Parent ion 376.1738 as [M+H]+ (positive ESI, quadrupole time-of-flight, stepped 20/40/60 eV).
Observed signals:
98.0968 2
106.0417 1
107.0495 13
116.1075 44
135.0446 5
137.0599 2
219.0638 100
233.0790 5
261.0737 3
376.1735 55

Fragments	233.0790 C11H12F3O2+, 219.0638 C10H10F3O2+, 116.1075 C6H14NO+, 107.0495 C7H7O+
Formula	C18H24F3NO4
Smiles	C1(C)CN(C(=O)CCc2ccc(OCC(F)(F)F)c(OC)c2)C(C)CO1
